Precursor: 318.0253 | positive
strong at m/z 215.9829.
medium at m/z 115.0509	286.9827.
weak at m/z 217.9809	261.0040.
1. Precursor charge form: [M+H]+
2. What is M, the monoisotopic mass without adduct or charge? 317.0175
3. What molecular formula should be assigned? C11H13BrFN3O2
4. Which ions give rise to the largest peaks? 286.9827 C10H9BrFN2O2+, 215.9829 C8H8BrFN+, 115.0509 C4H7N2O2+
5. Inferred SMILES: CNC(=O)NC(=O)CNc1cc(Br)c(F)cc1C
6. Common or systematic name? 1-{2-[(5-bromo-4-fluoro-2-methylphenyl)amino]acetyl}-3-methylurea
7. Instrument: Bruker timsTOF Pro 2
8. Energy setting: 20 eV
9. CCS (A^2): 164.0
